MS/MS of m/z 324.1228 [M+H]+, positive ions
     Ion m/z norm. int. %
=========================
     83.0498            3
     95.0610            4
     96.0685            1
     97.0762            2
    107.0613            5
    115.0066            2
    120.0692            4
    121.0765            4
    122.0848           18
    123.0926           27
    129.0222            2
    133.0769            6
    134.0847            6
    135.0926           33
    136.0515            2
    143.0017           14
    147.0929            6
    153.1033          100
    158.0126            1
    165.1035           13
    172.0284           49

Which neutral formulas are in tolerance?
C14H18ClN5O2 (+1.9 ppm), C14H17F4NO3 (+3.3 ppm), C9H15F6N5O (-7.9 ppm); 51 CHNOPSFCl formulas within 10 ppm
What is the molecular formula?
C14H18ClN5O2
Molecular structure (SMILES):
Clc1cnc(OC)nc1NCC1CCOC1c1nccn1C
MS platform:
Bruker timsTOF Pro 2
Which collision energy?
40 eV
CCS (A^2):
168.7
